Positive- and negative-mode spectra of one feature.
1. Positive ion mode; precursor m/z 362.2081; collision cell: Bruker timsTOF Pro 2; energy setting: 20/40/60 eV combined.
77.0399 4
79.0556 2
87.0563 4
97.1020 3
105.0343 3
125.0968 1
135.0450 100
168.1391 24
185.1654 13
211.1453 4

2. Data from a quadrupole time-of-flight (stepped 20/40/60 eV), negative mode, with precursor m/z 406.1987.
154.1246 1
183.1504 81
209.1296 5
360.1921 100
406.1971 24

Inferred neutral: 361.2008 from 362.2081 as [M+H]+; 361.2005 from 406.1987 as [M+HCOO]-
1. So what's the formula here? C19H27N3O4
2. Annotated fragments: from the [M+H]+ precursor, 211.1453 C11H19N2O2+; 185.1654 C10H21N2O+; 168.1391 C10H18NO+; 135.0450 C8H7O2+; 77.0399 C6H5+
3. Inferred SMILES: O=C(CC1CCCCC1)NCCNC(=O)NCc1ccc2c(c1)OCO2
